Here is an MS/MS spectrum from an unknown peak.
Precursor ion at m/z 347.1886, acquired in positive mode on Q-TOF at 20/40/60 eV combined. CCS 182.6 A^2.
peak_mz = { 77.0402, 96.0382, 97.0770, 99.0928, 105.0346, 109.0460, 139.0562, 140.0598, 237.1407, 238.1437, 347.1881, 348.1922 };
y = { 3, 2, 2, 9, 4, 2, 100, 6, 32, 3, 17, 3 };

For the [M+H]+ case the neutral comes to 347.1886 - 1.0073 = 346.1813 Da.
Formula: C18H23FN4O2, +2.4 ppm, RDBE 9 (one of 44 candidates at 10 ppm).
Fragment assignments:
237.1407 C13H18FN2O+, loss of C5H6N2O
139.0562 C8H8FO+, loss of C10H16N4O
99.0928 C5H11N2+, loss of C13H13FN2O2
Pieces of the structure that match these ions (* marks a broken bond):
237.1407 *CN1CCN(Cc2ccc(OC)c(F)c2)CC1
139.0562 *Cc1ccc(OC)c(F)c1
It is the C18H23FN4O2 compound drawn as COc1ccc(CN2CCN(Cc3nnc(C4CC4)o3)CC2)cc1F.
